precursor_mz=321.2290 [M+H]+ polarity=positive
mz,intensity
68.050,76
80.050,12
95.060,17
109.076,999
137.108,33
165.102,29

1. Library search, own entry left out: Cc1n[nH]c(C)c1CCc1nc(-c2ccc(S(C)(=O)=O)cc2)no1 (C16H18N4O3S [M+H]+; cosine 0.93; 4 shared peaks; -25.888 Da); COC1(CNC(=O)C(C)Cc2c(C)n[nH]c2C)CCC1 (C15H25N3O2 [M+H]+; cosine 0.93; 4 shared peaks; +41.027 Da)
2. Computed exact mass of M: 320.2212
3. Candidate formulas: C17H28N4O2 (+1.6 ppm), C15H33N2O3P (-3.6 ppm), C16H32O6 (+5.7 ppm), C15H27F3N4 (+9.2 ppm); 14 CHNOPSFCl formulas within 10 ppm
4. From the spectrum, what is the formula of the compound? C17H28N4O2
5. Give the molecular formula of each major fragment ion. 137.108 C8H13N2+; 109.076 C6H9N2+; 68.050 C4H6N+
6. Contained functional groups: amide; pyrazole
7. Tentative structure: Cc1n[nH]c(C)c1CC(C)C(=O)NC(C)C(=O)NC1CCCC1
8. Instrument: Bruker timsTOF Pro 2
9. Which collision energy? 60 eV
10. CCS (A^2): 178.9
